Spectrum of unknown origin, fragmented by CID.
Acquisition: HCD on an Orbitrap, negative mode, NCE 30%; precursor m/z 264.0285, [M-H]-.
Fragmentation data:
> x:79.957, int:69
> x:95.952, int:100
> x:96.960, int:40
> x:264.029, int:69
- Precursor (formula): C7H10N3O6S-
- For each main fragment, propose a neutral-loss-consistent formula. 96.960 HO4S-; 95.952 O4S-; 79.957 O3S-
- Deduce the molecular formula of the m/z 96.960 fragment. HO4S-
- What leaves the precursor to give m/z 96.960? C7H9N3O2
- Give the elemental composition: C7H11N3O6S
- What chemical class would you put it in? Amino acids, peptides, and analogues
- Canonical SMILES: C1CC2CN(C(=O)N2OS(=O)(=O)O)C1C(N)=O
- Which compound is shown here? Avibactam
